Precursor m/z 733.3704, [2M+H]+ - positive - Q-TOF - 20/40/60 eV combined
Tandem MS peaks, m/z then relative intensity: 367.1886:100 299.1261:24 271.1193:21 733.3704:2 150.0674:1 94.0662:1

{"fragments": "367.1886 C19H23N6O2+, 299.1261 C14H15N6O2+", "formula": "C19H22N6O2", "groups": "pyridine", "smiles": "Cn1ccc(-c2noc(C3CCc4nnn(C5CCCC5)c4C3)n2)cc1=O"}
